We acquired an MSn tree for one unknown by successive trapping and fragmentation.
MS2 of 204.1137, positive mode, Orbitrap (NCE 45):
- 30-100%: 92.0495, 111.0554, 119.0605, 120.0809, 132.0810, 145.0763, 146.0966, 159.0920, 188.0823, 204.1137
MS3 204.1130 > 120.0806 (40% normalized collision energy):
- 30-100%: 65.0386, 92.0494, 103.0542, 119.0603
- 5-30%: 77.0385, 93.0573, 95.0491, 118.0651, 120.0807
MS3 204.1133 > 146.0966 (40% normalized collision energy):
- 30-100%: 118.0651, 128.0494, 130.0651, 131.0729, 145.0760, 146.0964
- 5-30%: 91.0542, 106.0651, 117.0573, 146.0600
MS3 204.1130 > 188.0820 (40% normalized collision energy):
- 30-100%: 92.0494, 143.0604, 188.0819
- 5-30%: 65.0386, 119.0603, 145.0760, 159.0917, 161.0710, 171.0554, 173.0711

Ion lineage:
C11H14N3O+ -(CH2N2O)-> C10H12N+
C11H14N3O+ -(CH4)-> C10H10N3O+
adduct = [M+H]+
formula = C11H13N3O
class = Benzene and substituted derivatives / Aniline and substituted anilines
smiles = CC1CC(=O)NN=C1c1ccc(N)cc1
